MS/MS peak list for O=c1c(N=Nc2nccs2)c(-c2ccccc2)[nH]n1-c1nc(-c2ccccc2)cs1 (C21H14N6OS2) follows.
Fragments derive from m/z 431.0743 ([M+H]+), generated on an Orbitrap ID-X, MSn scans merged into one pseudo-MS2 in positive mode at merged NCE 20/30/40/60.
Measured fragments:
s (above 30% of base peak): 346.075 [C18H12N5OS+]; 187.032; 129.033; 104.049; 75.023 [C6H3+]
m (5-30%): 431.074 [C21H15N6OS2+]; 205.043; 177.048; 160.021 [C9H6NS+]; 135.026; 134.018; 95.049; 91.054; 77.038 [C6H5+]; 51.023
w (below 5%): 65.038
